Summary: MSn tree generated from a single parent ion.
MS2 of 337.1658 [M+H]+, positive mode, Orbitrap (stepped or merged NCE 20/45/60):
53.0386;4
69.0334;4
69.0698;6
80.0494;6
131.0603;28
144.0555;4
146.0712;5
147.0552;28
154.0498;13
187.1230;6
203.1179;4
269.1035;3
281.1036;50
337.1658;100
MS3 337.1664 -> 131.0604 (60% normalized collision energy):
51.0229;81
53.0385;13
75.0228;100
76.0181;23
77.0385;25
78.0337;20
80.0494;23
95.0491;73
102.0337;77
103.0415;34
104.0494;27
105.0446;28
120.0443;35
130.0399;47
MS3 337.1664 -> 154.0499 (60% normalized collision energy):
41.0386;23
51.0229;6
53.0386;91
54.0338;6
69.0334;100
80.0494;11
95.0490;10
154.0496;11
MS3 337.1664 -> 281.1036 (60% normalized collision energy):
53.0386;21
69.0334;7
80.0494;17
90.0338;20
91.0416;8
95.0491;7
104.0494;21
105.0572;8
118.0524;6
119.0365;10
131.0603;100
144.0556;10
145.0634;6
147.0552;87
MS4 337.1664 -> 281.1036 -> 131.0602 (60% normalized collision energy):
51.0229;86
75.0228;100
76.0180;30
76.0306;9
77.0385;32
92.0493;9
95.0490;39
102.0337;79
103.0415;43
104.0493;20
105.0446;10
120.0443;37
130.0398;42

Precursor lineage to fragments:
C19H21N4O2+ -(C4H8)-> C15H13N4O2+
{"formula": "C19H20N4O2", "smiles": "c1cc(N2CCCCC2)ccc1-c1noc(-c2cc(C3CC3)on2)n1"}
